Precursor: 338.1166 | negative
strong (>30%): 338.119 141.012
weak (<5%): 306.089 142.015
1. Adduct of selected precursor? [M-H]-
2. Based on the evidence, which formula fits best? C17H22ClNO4
3. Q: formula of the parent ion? C17H21ClNO4-
4. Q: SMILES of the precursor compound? COC(=O)C1(NC(=O)COc2ccc(Cl)cc2C)CCCCC1
5. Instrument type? Bruker timsTOF Pro 2
6. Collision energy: 20 eV
7. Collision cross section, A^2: 179.2
